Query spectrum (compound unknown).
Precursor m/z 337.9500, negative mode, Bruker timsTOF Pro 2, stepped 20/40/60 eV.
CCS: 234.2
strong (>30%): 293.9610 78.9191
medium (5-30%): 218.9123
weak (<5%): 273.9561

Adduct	[M-H]-
Diagnostic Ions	78.9191 = bromide
Formula	C10H11BrFNO4S
Rdbe	5
Smiles	O=C(O)c1ccc(Br)cc1S(=O)(=O)NCCCF
Name	4-bromo-2-[(3-fluoropropyl)sulfamoyl]benzoic acid
